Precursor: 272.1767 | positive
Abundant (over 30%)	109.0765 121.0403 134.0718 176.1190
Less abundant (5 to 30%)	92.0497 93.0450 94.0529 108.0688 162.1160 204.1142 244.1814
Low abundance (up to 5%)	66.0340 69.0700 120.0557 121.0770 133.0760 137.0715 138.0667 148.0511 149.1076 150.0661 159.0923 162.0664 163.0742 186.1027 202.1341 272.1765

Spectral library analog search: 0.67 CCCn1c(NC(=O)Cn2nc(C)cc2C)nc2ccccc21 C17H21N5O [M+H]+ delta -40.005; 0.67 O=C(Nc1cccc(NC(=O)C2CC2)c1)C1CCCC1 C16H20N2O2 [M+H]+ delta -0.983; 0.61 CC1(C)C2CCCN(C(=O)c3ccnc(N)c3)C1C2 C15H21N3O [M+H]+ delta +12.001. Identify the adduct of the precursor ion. [M+H]+. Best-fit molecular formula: C16H21N3O. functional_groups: amide; pyridine; pyrrolidine. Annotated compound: 4-{2-azabicyclo[2.1.1]hexane-2-carbonyl}-N-cyclopentylpyridin-2-amine. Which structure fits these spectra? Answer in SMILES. c1c(C(=O)N2CC3CC2C3)ccnc1NC1CCCC1. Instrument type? Bruker timsTOF Pro 2. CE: 40 eV. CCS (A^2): 172.6.
